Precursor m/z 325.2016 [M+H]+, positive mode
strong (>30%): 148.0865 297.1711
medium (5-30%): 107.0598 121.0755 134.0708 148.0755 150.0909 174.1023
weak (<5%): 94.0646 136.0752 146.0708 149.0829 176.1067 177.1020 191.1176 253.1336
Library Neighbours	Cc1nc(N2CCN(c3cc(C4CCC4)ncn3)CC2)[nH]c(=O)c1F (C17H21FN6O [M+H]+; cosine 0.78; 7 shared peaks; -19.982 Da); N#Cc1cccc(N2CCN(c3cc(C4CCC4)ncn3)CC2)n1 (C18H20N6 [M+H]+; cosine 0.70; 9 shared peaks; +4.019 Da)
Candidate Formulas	C9H22F2N10O (-0.9 ppm), C15H29FO6 (-1.5 ppm), C19H24N4O (-2.1 ppm), C16H30F2O2S (+2.7 ppm); 12 CHNOPSFCl formulas within 5 ppm
Formula	C19H24N4O
Smiles	N1(c2cccc(OC)c2)CCN(c2cc(C3CCC3)ncn2)CC1
Instrument	Orbitrap ID-X
Collision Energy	NCE 60%
